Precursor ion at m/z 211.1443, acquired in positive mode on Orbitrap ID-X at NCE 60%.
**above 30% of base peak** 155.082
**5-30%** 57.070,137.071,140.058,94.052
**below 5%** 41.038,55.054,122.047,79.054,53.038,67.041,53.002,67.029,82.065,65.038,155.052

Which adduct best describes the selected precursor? [M+H]+
From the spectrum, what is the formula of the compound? C11H18N2O2
Identify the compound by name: 1-tert-butyl-5-(propan-2-yl)-1H-pyrazole-3-carboxylic acid
Translate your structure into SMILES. CC(C)c1cc(C(=O)O)nn1C(C)(C)C
